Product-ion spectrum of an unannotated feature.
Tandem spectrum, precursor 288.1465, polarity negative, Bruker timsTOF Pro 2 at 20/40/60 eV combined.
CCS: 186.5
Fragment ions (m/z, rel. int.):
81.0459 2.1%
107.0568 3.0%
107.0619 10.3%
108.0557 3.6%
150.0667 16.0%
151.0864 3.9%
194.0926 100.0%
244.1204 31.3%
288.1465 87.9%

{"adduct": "[M-H]-", "formula": "C14H19N5O2", "smiles": "Cc1n[nH]cc1CNC(=O)c1n[nH]c2c1CC(C)OC2C"}
